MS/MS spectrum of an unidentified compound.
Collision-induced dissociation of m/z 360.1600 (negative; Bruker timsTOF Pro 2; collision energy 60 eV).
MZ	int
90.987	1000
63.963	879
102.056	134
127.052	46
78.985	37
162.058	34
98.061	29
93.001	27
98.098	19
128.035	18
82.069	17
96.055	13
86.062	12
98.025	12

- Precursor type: [M-H]-
- Neutral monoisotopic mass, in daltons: 361.1671
- Assigned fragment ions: 102.056 C4H8NO2-, 90.987 C2H3O2S-, 63.963 O2S-
- What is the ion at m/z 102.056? C4H8NO2-
- What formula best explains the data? C15H27N3O5S
- Sum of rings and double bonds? 4
- Inferred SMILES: CCC(NC(=O)N1CCS(=O)(=O)CCC1C)C(=O)N1CCOCC1
